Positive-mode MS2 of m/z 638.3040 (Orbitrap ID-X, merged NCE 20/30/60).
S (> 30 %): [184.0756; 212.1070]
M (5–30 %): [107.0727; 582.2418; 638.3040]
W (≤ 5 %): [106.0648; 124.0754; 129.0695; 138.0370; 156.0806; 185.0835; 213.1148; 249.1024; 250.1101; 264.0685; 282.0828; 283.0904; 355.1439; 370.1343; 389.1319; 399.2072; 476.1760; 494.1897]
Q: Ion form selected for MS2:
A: [M+H]+
Q: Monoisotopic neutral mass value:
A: 637.2974
Q: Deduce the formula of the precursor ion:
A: C38H44N3O4S+
Q: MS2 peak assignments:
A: 582.2418 C34H36N3O4S+, 212.1070 C14H14NO+, 184.0756 C12H10NO+, 107.0727 C7H9N+
Q: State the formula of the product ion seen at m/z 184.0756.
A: C12H10NO+
Q: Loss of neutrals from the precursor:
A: C4H8 (butene) to 582.2418
Q: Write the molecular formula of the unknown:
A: C38H43N3O4S
Q: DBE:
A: 19
Q: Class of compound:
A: Phenylpyridines
Q: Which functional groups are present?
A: carboxylic acid, thioether, benzene ring, pyridine, indole
Q: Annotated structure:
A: CCOc1ccc(-c2ccc(Cn3c(CC(C)(C)C(=O)O)c(SC(C)(C)C)c4cc(OCc5ccc(C)cn5)ccc43)cc2)cn1
Q: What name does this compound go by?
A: Fiboflapon
